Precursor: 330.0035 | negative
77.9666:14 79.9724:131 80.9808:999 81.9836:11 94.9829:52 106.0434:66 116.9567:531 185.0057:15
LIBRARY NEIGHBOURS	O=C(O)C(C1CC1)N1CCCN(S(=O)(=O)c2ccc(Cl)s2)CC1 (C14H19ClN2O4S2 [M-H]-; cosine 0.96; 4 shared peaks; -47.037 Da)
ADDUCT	[M-H]-
CANDIDATE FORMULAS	C13H14ClNO3S2 (+1.2 ppm), C19H6FNO2S (+1.4 ppm), C10H9F4NO5S (-9.0 ppm); 94 CHNOPSFCl formulas within 10 ppm
FORMULA	C13H14ClNO3S2
SMILES	COc1ccccc1CCNS(=O)(=O)c1ccc(Cl)s1
INSTRUMENT	Bruker timsTOF Pro 2
COLLISION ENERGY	60 eV
CCS	170.5
